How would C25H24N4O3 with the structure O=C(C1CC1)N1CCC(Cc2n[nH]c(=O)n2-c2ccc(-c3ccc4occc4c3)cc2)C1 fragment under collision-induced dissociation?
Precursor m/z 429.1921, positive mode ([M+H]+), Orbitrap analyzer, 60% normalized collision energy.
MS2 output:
68.0490: 12.5 = C4H6N+
69.0331: 100.0 = C4H5O+
70.0647: 9.8 = C4H8N+
109.0755: 6.8
275.1177: 8.1
332.1393: 10.3 = C20H18N3O2+
344.1389: 11.8 = C21H18N3O2+
361.1657: 18.5 = C21H21N4O2+
